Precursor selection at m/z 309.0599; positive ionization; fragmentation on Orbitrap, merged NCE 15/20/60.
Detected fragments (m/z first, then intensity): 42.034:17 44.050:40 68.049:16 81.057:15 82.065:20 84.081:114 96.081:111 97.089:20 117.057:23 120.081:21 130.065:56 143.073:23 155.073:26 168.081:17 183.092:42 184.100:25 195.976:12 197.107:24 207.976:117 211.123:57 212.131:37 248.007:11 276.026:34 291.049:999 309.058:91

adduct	[M+H]+
formula	C14H17BrN2O
neutral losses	H2O (water) to 291.049
smiles	CN1CCCC1C(O)c1c[nH]c2ccc(Br)cc12
